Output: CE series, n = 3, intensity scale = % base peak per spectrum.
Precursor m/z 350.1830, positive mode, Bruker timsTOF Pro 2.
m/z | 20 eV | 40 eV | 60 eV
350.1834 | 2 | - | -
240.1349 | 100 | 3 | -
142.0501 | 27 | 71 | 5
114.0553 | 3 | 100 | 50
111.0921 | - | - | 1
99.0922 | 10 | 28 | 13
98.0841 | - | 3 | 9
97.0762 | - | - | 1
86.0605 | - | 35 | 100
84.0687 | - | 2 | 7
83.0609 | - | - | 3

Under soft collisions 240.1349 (C11H18N3O3+) leads; under hard collisions 86.0605 (C4H8NO+) leads.
Question: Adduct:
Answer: [M+H]+
Question: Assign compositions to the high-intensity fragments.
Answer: 240.1349 C11H18N3O3+, 142.0501 C6H8NO3+, 114.0553 C5H8NO2+, 99.0922 C5H11N2+, 86.0605 C4H8NO+
Question: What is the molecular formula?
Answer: C16H23N5O4
Question: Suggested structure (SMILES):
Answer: CN1CCN(C(=O)CN2CCOCC2=O)CC1c1nc(C2CC2)no1
